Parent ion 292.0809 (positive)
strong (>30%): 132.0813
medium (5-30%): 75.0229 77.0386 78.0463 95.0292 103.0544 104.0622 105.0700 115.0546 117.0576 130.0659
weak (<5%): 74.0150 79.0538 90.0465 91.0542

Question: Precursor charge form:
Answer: [M+H]+
Question: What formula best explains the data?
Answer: C15H14FNO2S
Question: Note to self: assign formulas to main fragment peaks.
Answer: 132.0813 C9H10N+; 117.0576 C8H7N+; 115.0546 C9H7+; 105.0700 C8H9+; 104.0622 C8H8+; 103.0544 C8H7+; 95.0292 C6H4F+; 75.0229 C6H3+
Question: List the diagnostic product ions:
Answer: 77.0386 = phenyl
Question: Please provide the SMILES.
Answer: C1c2ccccc2CCN1S(=O)(=O)c1ccccc1F
Question: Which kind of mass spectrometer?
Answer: Bruker timsTOF Pro 2
Question: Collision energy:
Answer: 60 eV
Question: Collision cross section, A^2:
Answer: 157.0
